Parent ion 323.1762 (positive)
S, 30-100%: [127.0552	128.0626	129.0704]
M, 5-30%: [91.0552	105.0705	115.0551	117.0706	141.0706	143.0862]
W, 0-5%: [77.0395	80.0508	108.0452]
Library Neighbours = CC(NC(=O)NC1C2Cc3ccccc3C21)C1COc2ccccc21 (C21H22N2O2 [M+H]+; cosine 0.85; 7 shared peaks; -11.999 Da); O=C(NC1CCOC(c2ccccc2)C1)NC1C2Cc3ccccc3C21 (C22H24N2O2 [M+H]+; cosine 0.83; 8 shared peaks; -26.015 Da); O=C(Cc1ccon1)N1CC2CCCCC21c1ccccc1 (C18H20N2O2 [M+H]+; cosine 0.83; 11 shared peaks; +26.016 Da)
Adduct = [M+H]+
Candidate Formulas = C20H22N2O2 (+2.5 ppm), C18H27O3P (-2.7 ppm), C12H27ClN6S (-5.3 ppm), C17H26N2O2S (-8.0 ppm); 27 CHNOPSFCl formulas within 10 ppm
Formula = C20H22N2O2
Fragments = 129.0704 C10H9+, 128.0626 C10H8+, 127.0552 C10H7+, 115.0551 C9H7+, 91.0552 C7H7+
Smiles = O=C(NC1C2CCC1Cc1ccccc1C2)c1ocnc1C1CC1
Instrument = Bruker timsTOF Pro 2
Collision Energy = 60 eV
Ccs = 178.4
